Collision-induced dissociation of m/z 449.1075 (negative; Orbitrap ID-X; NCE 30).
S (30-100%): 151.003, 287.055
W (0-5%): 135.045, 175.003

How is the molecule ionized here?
[M-H]-
Formula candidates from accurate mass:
C18H25ClF5O3P (-0.5 ppm), C15H15FN10O6 (-2.7 ppm), C21H22O11 (-3.2 ppm), C17H33Cl2O5PS (-3.5 ppm); 163 CHNOPSFCl formulas within 5 ppm
Which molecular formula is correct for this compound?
C21H22O11
Give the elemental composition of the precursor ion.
C21H21O11-
Interpreted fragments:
287.055 C15H11O6-; 175.003 C9H3O4-; 151.003 C7H3O4-
Q: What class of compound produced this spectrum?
Flavonoids / Flavonoid glycosides
NPClassifier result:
Shikimates and Phenylpropanoids; Flavonoids
In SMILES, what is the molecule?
O=C1CC(c2ccc(O)c(O)c2)Oc2cc(OC3OC(CO)C(O)C(O)C3O)cc(O)c21
Best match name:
Eriodictyol-7-O-glucoside
Natural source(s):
Viscum coloratum, Viscum articulatum, Mentha x piperita and others
